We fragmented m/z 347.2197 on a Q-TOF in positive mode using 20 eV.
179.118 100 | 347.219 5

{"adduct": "[M+H]+", "formula": "C17H26N6O2", "fragments": "179.118 C10H15N2O+", "smiles": "CC(C)(C)n1cc(C(=O)NC2CCCc3cn(CCOC)nc32)nn1", "name": "1-tert-butyl-N-[2-(2-methoxyethyl)-4,5,6,7-tetrahydro-2H-indazol-7-yl]-1H-1,2,3-triazole-4-carboxamide"}
